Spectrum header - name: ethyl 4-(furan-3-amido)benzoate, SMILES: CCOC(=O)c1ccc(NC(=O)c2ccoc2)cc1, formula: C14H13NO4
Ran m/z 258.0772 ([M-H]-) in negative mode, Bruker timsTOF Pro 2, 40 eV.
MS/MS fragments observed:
185.0482:8[C11H7NO2-] 164.0719:59[C9H10NO2-] 135.0329:100[C7H5NO2-] 118.0311:5[C7H4NO-] 91.0428:65[C6H5N-] 67.0187:5[C4H3O-]
